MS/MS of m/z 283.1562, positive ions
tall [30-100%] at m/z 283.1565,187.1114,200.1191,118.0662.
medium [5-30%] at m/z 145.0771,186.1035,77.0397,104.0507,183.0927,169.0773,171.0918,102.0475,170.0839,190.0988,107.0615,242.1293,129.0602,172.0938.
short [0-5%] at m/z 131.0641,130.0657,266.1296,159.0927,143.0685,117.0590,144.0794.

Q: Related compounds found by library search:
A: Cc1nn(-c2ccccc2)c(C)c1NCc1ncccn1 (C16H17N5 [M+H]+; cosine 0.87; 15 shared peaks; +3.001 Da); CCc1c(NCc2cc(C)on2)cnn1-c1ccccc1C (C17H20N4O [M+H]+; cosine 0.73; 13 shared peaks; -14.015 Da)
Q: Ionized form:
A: [M+H]+
Q: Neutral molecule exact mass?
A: 282.1481
Q: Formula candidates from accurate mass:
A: C13H27FOS2 (+0.7 ppm), C16H18N4O (+3.1 ppm), C8H22N6O3S (+5.4 ppm); 20 CHNOPSFCl formulas within 10 ppm
Q: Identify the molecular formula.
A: C16H18N4O
Q: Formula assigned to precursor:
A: C16H19N4O+
Q: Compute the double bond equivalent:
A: 10
Q: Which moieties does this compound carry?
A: benzene ring; pyrazole
Q: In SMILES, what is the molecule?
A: Cc1cc(CNc2c(C)nn(-c3ccccc3)c2C)no1
Q: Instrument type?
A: Bruker timsTOF Pro 2
Q: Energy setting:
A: 20/40/60 eV combined
Q: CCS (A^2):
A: 167.1
